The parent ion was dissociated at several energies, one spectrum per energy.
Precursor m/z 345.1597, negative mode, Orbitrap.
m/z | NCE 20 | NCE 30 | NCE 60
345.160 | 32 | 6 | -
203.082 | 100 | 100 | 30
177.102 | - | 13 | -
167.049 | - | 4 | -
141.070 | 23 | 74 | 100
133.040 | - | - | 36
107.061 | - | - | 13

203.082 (C11H11N2O2-) is most intense at low collision energy but is overtaken by 141.070 (C11H9-) at high collision energy.
ADDUCT	[M-H]-
FRAGMENTS	203.082 C11H11N2O2-, 177.102 C10H13N2O-, 141.070 C11H9-, 133.040 C7H5N2O-, 107.061 C6H7N2-
FORMULA	C22H22N2O2
NAME	2-methyl-N-{3-[(1-naphthylacetyl)amino]phenyl}propanamide
SMILES	CC(C)C(=O)Nc1cccc(NC(=O)Cc2cccc3ccccc23)c1
